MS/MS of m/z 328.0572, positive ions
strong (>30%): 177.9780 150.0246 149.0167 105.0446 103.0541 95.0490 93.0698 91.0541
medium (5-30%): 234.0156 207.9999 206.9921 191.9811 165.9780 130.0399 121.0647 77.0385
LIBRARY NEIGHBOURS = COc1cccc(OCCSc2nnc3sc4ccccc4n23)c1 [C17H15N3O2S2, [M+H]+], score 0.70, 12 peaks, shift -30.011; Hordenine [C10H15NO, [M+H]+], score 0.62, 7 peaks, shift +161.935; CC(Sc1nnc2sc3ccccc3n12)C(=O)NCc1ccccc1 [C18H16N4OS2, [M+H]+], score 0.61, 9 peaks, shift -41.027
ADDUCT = [M+H]+
FORMULA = C16H13N3OS2
FRAGMENTS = 207.9999 C8H6N3S2+; 103.0541 C8H7+; 95.0490 C6H7O+; 93.0698 C7H9+; 91.0541 C7H7+
DIAGNOSTIC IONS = 77.0385 = phenyl
SMILES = c1ccc(OCCSc2nnc3sc4ccccc4n23)cc1
INSTRUMENT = Orbitrap ID-X
COLLISION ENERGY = NCE 60%
